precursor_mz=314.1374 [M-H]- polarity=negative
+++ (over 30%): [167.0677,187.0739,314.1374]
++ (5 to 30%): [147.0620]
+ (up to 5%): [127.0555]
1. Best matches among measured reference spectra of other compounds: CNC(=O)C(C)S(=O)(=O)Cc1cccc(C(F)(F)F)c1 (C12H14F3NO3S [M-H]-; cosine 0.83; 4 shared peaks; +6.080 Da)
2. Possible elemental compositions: C16H20F3NO2 (+0.2 ppm), C10H25N3O6S (-5.5 ppm), C11H23F2N3O3S (+5.9 ppm), C9H23FN5O4P (-7.9 ppm), C8H22ClN7O4 (+7.9 ppm); 35 CHNOPSFCl formulas within 10 ppm
3. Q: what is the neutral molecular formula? C16H20F3NO2
4. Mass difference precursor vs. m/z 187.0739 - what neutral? C6H9NO2
5. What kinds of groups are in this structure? amide; benzene ring; trifluoromethyl
6. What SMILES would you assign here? CC(C)(CNC(=O)C1CCOC1)c1ccc(C(F)(F)F)cc1
7. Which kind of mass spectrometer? Bruker timsTOF Pro 2
8. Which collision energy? stepped 20/40/60 eV
9. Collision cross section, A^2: 174.8
